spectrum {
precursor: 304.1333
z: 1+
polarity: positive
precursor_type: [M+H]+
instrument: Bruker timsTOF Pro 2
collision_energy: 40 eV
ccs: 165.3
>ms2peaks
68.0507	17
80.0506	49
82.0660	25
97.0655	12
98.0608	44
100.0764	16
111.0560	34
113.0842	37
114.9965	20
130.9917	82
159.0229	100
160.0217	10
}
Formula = C12H21N3O4S
Name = 1-ethyl-5-{[(2S,4R)-4-methoxy-2-(methoxymethyl)pyrrolidin-1-yl]sulfonyl}-1H-pyrazole
Smiles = CCn1nccc1S(=O)(=O)N1CC(OC)CC1COC
